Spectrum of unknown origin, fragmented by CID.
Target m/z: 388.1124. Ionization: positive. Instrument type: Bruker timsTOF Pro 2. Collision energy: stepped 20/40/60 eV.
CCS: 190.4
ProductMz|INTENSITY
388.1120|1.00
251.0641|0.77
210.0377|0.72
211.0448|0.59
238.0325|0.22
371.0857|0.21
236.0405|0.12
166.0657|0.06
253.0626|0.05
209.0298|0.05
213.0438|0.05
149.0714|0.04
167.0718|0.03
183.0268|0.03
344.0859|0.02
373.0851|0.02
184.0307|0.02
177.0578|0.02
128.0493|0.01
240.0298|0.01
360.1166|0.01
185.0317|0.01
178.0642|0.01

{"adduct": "[M+H]+", "neutral_mass": "387.1041", "precursor_ion": "C22H18N3O2S+", "fragments": "371.0857 C22H15N2O2S+, 251.0641 C15H11N2S+, 238.0325 C14H8NOS+, 236.0405 C14H8N2S+, 211.0448 C13H9NS+, 210.0377 C13H8NS+, 209.0298 C13H7NS+, 149.0714 C8H9N2O+", "neutral_losses": "H3N (ammonia) to 371.0857", "formula": "C22H17N3O2S", "rdbe": "16", "groups": "amide, benzene ring, pyridine, thiophene", "smiles": "CN(C(=O)c1cc(-c2cccs2)nc2ccccc12)c1ccc(C(N)=O)cc1", "name": "N-(4-carbamoylphenyl)-N-methyl-2-(thiophen-2-yl)quinoline-4-carboxamide"}
